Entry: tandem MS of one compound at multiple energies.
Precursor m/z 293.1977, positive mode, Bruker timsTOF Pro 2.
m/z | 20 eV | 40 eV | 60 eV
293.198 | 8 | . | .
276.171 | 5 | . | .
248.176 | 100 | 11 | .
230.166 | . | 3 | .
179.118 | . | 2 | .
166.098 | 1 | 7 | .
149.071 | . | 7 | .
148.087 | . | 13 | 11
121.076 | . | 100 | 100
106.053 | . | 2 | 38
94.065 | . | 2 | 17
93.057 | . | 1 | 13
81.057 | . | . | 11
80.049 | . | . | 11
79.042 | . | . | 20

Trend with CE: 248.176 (C14H22N3O+) dominant early, 121.076 (C7H9N2+) dominant late.
{"adduct": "[M+H]+", "fragments": "248.176 C14H22N3O+, 148.087 C8H10N3+, 121.076 C7H9N2+, 106.053 C6H6N2+, 94.065 C6H8N+, 93.057 C6H7N+, 81.057 C5H7N+, 80.049 C5H6N+", "formula": "C15H24N4O2", "smiles": "CCC(NC(=O)c1cc(N(C)C)ccn1)(C(N)=O)C(C)C"}
